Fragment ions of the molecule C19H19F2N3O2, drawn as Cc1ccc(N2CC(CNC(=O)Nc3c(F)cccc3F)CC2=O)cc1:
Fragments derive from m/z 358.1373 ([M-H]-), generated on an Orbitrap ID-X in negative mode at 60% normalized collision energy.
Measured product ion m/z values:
44.9976 | 0.03; 88.0186 | 0.03 C6H2N-; 128.0309 | 1.00 C6H4F2N-; 145.0763 | 0.17; 146.0796 | 0.16; 151.0304 | 0.03
